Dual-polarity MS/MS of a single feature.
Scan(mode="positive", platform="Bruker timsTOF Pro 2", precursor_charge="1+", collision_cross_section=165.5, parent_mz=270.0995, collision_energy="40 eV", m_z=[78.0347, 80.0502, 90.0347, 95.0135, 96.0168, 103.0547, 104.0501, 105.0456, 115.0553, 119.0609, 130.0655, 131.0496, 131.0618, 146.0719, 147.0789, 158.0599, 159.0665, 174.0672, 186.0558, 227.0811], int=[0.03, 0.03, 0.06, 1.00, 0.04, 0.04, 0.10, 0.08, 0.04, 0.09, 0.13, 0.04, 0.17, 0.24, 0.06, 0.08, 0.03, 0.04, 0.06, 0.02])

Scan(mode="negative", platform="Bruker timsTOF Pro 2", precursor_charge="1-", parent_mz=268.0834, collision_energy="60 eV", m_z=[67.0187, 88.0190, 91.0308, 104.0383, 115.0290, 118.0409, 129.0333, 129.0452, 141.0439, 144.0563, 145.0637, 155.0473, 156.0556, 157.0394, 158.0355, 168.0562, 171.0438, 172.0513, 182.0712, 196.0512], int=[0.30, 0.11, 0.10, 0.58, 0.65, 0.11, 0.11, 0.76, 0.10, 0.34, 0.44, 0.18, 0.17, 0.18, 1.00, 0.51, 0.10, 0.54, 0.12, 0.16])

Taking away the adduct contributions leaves 269.0922 from 270.0995 as [M+H]+, 269.0907 from 268.0834 as [M-H]-.
What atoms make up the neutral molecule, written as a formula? C13H11N5O2. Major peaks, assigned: from the [M+H]+ precursor, 186.0558 C11H8NO2+; 158.0599 C10H8NO+; 104.0501 C7H6N+; 95.0135 C5H3O2+; 90.0347 C6H4N+. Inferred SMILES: c1c(NC(=O)c2ccco2)cccc1-n1nnnc1C.
